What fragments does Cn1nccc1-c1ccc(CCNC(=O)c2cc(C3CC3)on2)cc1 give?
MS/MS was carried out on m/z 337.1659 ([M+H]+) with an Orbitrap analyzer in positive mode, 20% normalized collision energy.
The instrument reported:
337.1663=1000
228.1134=81
185.1075=49
